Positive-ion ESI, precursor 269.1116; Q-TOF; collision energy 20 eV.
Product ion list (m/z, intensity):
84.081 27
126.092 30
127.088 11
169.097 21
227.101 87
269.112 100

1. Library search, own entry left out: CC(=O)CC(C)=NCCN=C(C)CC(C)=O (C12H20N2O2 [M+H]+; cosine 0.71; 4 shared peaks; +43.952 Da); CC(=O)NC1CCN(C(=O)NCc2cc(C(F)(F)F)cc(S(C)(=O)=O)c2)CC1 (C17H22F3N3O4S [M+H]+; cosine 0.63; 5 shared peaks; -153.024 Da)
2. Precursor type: [M+H]+
3. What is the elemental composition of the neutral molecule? C10H15F3N2O3
4. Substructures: amide; carbamate; piperidine; trifluoromethyl
5. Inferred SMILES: CC(=O)N1CCC(NC(=O)OCC(F)(F)F)CC1
